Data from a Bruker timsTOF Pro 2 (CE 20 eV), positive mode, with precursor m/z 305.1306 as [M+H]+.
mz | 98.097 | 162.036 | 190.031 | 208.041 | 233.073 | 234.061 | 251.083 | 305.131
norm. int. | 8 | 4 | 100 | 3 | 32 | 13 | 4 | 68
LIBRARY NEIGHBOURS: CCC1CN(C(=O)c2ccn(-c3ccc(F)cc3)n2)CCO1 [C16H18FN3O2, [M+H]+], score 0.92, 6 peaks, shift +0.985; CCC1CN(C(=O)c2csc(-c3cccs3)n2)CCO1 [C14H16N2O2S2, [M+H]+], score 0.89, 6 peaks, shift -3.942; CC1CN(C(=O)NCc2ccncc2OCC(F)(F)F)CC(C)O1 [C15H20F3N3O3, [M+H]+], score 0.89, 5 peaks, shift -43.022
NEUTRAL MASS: 304.1223
FORMULA: C16H17FN2O3
FRAGMENTS: 251.083 C12H12FN2O3+; 233.073 C12H10FN2O2+; 190.031 C10H5FNO2+; 162.036 C9H5FNO+; 98.097 C6H12N+
GROUPS: amide, benzene ring, morpholine, aryl fluoride
NAME: 4-[5-(4-fluorophenyl)-1,3-oxazole-4-carbonyl]-2,3-dimethylmorpholine
SMILES: Fc1ccc(-c2ocnc2C(=O)N2CCOC(C)C2C)cc1
